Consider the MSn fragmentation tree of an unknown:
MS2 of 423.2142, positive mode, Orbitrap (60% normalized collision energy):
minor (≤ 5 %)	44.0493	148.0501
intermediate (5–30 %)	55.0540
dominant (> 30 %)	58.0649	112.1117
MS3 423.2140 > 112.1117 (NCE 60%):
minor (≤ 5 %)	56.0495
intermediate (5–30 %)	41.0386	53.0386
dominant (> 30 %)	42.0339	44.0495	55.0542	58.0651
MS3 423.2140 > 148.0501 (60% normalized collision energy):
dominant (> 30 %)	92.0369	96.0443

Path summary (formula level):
C22H27N6O3+ -(C15H13N5O3)-> C7H14N+
C22H27N6O3+ -(C15H21N3O2)-> C7H6N3O+
1. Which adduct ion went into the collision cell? [M+H]+
2. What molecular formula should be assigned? C22H26N6O3
3. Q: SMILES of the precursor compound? O=C(CN1CCCCCC1)Nc1ccc(NC(=O)Cn2nc3ccccn3c2=O)cc1
